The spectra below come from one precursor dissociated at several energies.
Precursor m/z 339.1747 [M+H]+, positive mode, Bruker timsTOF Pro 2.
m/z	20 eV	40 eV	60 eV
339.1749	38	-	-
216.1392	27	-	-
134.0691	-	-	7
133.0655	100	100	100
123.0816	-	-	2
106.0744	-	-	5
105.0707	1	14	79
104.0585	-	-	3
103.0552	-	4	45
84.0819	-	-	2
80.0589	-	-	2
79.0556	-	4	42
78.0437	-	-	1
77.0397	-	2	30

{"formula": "C17H26N2O3S", "smiles": "CCc1ccc(C(=O)N2CCC(N(CC)S(C)(=O)=O)CC2)cc1", "name": "N-ethyl-N-[1-(4-ethylbenzoyl)piperidin-4-yl]methanesulfonamide"}
